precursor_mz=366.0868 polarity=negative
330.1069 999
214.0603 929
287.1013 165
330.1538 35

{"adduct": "[M+Cl]-", "formula": "C16H17N3O5", "rdbe": "10", "class": "Pyrimidine nucleosides / Pyrimidine 2-deoxyribonucleosides", "smiles": "O=C(Nc1ccn(C2CC(O)C(CO)O2)c(=O)n1)c1ccccc1", "name": "N4-Benzoyl-2'-deoxycytidine", "instrument": "Orbitrap ID-X", "collision_energy": "20% (normalized)"}
